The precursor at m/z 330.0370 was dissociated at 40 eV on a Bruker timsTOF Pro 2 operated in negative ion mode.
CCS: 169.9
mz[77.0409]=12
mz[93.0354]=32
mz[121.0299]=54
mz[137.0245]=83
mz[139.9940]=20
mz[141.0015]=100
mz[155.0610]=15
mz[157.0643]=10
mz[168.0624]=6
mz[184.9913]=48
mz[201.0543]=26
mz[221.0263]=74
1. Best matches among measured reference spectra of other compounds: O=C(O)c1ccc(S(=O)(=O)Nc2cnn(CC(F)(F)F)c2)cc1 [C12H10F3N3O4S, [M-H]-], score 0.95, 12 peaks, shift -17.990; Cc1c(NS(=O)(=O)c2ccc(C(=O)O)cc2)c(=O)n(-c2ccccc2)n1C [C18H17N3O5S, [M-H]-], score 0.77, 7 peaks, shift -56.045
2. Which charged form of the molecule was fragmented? [M-H]-
3. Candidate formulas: C12H17ClF3NS2 (-0.1 ppm), C12H11F2N3O4S (+1.3 ppm), C14H13Cl2F2N3 (-3.6 ppm), C10H17Cl2FN3O2P (+7.0 ppm); 93 CHNOPSFCl formulas within 10 ppm
4. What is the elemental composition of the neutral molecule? C12H11F2N3O4S
5. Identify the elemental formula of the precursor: C12H10F2N3O4S-
6. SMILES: c1cc(C(=O)O)ccc1S(=O)(=O)Nc1cnn(CC(F)F)c1
